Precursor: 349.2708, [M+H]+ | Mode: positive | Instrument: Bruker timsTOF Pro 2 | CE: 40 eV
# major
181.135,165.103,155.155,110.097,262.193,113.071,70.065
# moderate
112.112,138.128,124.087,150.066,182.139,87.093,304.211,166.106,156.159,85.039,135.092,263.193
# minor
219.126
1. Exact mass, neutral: 348.2638
2. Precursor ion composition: C18H33N6O+
3. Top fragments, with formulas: 181.135 C10H17N2O+, 165.103 C9H13N2O+, 155.155 C9H19N2+, 113.071 C5H9N2O+, 110.097 C7H12N+
4. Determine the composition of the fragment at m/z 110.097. C7H12N+
5. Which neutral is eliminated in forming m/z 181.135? C8H16N4
6. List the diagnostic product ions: 70.065 = pyrrolinium (proline/pyrrolidine immonium)
7. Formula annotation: C18H32N6O
8. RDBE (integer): 6
9. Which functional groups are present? tertiary amine, urea, pyrrolidine, pyrazole
10. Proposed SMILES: n1(C)cc(C(CNC(=O)NC2CCN(C3CCCC3)C2)N(C)C)cn1
